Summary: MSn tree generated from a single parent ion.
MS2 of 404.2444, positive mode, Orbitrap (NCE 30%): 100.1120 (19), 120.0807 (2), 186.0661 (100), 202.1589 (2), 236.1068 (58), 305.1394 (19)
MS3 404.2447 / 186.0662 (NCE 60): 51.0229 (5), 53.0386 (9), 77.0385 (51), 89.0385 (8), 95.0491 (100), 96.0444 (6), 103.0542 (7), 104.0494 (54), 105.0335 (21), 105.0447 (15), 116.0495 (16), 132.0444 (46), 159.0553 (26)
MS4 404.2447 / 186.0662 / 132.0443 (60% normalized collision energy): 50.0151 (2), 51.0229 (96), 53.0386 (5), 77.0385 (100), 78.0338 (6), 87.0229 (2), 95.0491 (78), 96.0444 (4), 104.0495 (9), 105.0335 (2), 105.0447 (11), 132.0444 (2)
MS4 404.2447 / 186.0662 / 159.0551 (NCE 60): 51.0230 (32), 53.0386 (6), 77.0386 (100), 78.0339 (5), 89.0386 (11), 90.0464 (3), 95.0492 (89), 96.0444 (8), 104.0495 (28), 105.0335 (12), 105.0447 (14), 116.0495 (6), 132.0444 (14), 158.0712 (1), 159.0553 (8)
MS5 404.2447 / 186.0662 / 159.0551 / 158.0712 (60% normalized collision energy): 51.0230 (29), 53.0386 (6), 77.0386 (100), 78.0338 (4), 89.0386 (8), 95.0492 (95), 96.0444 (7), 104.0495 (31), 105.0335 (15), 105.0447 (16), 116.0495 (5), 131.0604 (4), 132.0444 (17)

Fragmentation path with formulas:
C24H30N5O+, minus C14H22N2 gives C10H8N3O+, minus C2H2N2 gives C8H6NO+
C24H30N5O+, minus C14H22N2 gives C10H8N3O+, minus CHN gives C9H7N2O+
{"adduct": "[M+H]+", "formula": "C24H29N5O", "smiles": "CC1CCN(C(CNC(=O)c2ccccc2Cn2cncn2)c2ccccc2)CC1"}
